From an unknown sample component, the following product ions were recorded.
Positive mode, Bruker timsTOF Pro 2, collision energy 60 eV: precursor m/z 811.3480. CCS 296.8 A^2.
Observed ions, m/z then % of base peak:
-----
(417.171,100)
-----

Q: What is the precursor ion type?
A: [2M+Na]+
Q: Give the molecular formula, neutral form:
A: C22H23FN4O2
Q: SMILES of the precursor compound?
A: Cc1ccc(-n2cc(C(=O)N3CCC(O)(Cc4ccc(F)cc4)CC3)nn2)cc1
Q: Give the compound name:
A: 4-[(4-fluorophenyl)methyl]-1-[1-(4-methylphenyl)-1H-1,2,3-triazole-4-carbonyl]piperidin-4-ol
